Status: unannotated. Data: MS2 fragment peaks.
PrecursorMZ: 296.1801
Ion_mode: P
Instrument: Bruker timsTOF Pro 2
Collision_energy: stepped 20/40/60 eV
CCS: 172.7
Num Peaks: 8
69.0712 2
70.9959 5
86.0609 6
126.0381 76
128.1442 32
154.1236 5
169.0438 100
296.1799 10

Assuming [M+H]+, subtracting the adduct gives 296.1801 - 1.0073 = 295.1728 Da for the neutral.
Got 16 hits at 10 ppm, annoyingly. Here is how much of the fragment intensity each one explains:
C15H25N3OS +3.4 ppm, 99%
C14H27ClFNO2 +4.7 ppm, 61%
C13H27FNO3P +5.3 ppm, 63%
C12H23F2N3O3 +7.0 ppm, 63%
Consensus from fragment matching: C15H25N3OS (+3.4 ppm error, RDBE 5).
Fragment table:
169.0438 C7H9N2OS+, loss of C8H17N
154.1236 C9H16NO+, loss of C6H10N2S
128.1442 C8H18N+, loss of C7H8N2OS
126.0381 C6H8NS+, loss of C9H18N2O
86.0609 C4H8NO+, loss of C11H18N2S
Spectrum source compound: CCc1nc(CNC(=O)N(CC2CCC2)C(C)C)cs1, C15H25N3OS.
